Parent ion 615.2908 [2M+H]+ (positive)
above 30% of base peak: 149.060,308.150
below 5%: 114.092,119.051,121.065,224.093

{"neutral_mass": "307.1420", "formula": "C16H21NO5", "smiles": "COCc1cccc(C(=O)N(CC(=O)O)C2CCOCC2)c1", "instrument": "Bruker timsTOF Pro 2", "collision_energy": "20/40/60 eV combined", "ccs": "240.2"}
